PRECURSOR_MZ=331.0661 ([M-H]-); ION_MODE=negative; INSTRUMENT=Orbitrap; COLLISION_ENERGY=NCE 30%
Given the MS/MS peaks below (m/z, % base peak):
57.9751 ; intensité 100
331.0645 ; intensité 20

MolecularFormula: C18H12N4OS
What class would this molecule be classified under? Pteridines and derivatives
Proper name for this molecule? SCR7 pyrazine
Structure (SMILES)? O=c1[nH]c(=S)[nH]c2nc(-c3ccccc3)c(-c3ccccc3)nc12
